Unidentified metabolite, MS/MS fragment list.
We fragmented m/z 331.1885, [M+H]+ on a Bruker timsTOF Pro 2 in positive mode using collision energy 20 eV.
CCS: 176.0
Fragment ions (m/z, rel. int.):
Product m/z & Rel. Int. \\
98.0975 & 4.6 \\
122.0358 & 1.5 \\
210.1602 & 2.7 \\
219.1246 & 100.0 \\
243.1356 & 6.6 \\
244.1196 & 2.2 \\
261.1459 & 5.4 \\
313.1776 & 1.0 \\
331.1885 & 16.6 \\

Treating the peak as [M+H]+ leaves a neutral of 331.1885 - 1.0073 = 330.1812 Da.
Elemental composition C16H22N6O2 (+2.4 ppm, RDBE 9), picked from 38 formulas within 10 ppm.
Product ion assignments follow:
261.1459 C12H17N6O+, loss of C4H6O
243.1356 C12H15N6+, loss of C4H8O2
219.1246 C11H15N4O+, loss of C5H8N2O
98.0975 C6H12N+, loss of C10H11N5O2
Substructures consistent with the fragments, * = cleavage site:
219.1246 *C1CCCCCN1C(=O)c1nccnc1N
98.0975 *C1CCCCCN1*
On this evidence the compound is 3-{2-[5-(propan-2-yl)-1,2,4-oxadiazol-3-yl]azepane-1-carbonyl}pyrazin-2-amine (C16H22N6O2), SMILES CC(C)c1nc(C2CCCCCN2C(=O)c2nccnc2N)no1.
